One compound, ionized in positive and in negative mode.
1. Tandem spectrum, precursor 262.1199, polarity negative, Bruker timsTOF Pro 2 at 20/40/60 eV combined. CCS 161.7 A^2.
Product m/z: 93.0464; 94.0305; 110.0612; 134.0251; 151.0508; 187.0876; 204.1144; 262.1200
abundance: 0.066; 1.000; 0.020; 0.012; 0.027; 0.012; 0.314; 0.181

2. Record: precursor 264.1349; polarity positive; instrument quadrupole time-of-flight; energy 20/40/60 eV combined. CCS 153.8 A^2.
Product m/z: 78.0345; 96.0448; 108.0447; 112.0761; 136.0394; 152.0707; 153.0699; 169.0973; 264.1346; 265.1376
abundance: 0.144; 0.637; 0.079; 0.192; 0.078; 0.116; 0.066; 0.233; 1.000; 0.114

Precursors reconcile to 263.1272 from 262.1199 as [M-H]-; 263.1276 from 264.1349 as [M+H]+.
Question: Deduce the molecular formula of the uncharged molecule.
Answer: C13H17N3O3
Question: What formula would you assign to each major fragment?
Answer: from the [M+H]+ precursor, 169.0973 C8H13N2O2+; 152.0707 C8H10NO2+; 112.0761 C6H10NO+; 96.0448 C5H6NO+; 78.0345 C5H4N+
Question: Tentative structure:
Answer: CC1NC(=O)CCC1NC(=O)COc1cccnc1
